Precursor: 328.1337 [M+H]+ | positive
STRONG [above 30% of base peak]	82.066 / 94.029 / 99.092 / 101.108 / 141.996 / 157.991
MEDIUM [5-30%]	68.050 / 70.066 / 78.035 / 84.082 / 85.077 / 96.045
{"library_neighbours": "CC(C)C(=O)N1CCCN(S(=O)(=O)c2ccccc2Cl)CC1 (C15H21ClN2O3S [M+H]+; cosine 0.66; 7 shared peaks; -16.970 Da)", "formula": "C14H21N3O4S", "precursor_ion": "C14H22N3O4S+", "smiles": "CCOc1ccncc1S(=O)(=O)N1CCCN(C(C)=O)CC1", "name": "1-{4-[(4-ethoxypyridin-3-yl)sulfonyl]-1,4-diazepan-1-yl}ethan-1-one", "instrument": "Bruker timsTOF Pro 2", "collision_energy": "60 eV"}
